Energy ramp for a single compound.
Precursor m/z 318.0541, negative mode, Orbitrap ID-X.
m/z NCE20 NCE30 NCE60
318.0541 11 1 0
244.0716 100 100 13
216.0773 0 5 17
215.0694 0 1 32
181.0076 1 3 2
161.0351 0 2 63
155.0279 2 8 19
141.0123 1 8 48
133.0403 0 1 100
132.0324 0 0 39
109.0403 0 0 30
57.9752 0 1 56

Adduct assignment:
[M-H]-
Chemical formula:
C14H13N3O4S
Deduced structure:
Cc1cc(=O)nc(SCC(=O)Nc2ccc3c(c2)OCO3)[nH]1
